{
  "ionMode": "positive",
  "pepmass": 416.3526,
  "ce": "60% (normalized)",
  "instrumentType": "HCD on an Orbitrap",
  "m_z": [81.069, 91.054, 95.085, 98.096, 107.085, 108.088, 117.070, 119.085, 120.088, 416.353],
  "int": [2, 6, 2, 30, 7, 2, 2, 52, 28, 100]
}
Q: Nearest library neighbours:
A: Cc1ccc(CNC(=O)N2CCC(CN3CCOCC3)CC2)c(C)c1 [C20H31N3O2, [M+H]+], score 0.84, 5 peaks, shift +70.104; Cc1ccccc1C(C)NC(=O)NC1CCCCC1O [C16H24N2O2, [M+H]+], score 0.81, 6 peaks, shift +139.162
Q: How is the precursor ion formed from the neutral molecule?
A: [M+H]+
Q: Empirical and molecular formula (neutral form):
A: C27H45NO2
Q: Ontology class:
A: Lipids and lipid-like molecules > Steroids and steroid derivatives > Steroidal alkaloids
Q: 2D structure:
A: CC1CCC2C(C)C3CCC4C(CC5C4CC(O)C4CC(O)CCC45C)C3CN2C1
Q: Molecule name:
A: Hupehenine
